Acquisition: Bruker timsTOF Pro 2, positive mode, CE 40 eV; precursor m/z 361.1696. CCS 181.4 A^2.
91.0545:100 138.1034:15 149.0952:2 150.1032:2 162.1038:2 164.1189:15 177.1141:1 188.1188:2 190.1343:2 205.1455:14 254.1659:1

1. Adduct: [M+H]+
2. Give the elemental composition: C18H24N4O2S
3. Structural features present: sulfonamide; benzene ring; piperazine; pyrimidine
4. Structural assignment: N1(c2nccc(C(C)C)n2)CCN(S(=O)(=O)Cc2ccccc2)CC1
